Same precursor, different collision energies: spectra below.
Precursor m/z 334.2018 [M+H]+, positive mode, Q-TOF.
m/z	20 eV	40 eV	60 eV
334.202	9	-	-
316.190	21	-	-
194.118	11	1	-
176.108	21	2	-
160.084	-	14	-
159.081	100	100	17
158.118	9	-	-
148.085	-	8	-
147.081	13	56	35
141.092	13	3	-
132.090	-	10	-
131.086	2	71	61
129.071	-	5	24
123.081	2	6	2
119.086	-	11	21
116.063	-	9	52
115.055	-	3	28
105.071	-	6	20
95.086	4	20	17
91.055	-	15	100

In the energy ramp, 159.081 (C11H11O+) starts as the base peak and 91.055 (C7H7+) ends as it.
1. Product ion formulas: 316.190 C19H26NO3+, 194.118 C11H16NO2+, 176.108 C11H14NO+, 159.081 C11H11O+, 147.081 C10H11O+, 141.092 C8H13O2+, 131.086 C10H11+, 129.071 C10H9+
2. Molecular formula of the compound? C19H27NO4
3. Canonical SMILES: Cc1cccc(CC(CNC(=O)CCC2CCOCC2)C(=O)O)c1
